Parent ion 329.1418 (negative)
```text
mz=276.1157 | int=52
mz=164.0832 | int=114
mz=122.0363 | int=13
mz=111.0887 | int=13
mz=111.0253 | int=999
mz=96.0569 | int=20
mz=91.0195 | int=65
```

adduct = [M-H]-
formula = C17H19FN4O2
fragments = 276.1157 C14H15FN3O2-, 164.0832 C8H10N3O-, 111.0253 C6H4FO-
smiles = Cc1cc(NC(=O)CCCOc2cccc(F)c2)n(CCC#N)n1
instrument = Bruker timsTOF Pro 2
collision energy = stepped 20/40/60 eV
ccs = 183.9
